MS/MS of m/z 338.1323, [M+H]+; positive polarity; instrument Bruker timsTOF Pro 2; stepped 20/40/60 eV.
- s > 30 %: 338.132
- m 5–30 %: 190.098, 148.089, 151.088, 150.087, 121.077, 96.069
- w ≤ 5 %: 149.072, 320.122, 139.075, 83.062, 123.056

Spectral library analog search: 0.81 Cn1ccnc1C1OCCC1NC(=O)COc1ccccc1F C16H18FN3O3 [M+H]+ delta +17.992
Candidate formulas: C14H22F2NO4P (-1.3 ppm), C16H17F2N3O3 (+3.6 ppm), C20H20NO2P (+5.5 ppm), C11H17F6N3O2 (+7.5 ppm); 58 CHNOPSFCl formulas within 10 ppm
Suggest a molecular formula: C16H17F2N3O3
State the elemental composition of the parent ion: C16H18F2N3O3+
Annotate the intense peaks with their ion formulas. 320.122 C16H16F2N3O2+, 123.056 C6H7N2O+, 96.069 C5H8N2+, 83.062 C4H7N2+
Which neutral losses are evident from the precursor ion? H2O (water) to 320.122
Candidate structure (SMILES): C1(NC(=O)COc2ccc(F)cc2F)CCOC1c1nccn1C
